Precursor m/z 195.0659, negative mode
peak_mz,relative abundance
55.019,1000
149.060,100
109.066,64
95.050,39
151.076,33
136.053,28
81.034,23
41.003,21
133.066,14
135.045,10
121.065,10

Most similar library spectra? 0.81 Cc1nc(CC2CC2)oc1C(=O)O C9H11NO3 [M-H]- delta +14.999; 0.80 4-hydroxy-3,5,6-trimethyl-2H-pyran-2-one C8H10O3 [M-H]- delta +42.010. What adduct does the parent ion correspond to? [M-H]-. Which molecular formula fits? C10H12O4. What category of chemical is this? Benzoic acids and derivatives. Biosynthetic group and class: Shikimates and Phenylpropanoids > Phenolic acids (C6-C1). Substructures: carboxylic acid, phenol, benzene ring. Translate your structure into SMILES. Cc1c(C)c(C(=O)O)c(O)c(C)c1O. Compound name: 2,4-dihydroxy-3,5,6-trimethylbenzoic acid. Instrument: Orbitrap ID-X. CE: NCE 60%.
